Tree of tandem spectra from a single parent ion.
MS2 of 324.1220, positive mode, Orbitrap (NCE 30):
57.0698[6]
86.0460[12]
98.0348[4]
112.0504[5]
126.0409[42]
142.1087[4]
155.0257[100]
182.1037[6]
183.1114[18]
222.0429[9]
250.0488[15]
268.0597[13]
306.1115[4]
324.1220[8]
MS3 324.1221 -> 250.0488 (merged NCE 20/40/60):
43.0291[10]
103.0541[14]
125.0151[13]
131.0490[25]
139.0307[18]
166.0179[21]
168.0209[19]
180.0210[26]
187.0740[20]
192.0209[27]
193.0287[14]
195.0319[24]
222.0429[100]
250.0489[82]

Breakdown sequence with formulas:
C14H19ClN5O2+ -(C4H10O)-> C10H9ClN5O+
1. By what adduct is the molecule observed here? [M+H]+
2. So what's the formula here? C14H18ClN5O2
3. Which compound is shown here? N-(2-butyl-2H-tetrazol-5-yl)-2-(4-chloro-2-methylphenoxy)acetamide
4. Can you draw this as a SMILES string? CCCCn1nnc(NC(=O)COc2ccc(Cl)cc2C)n1
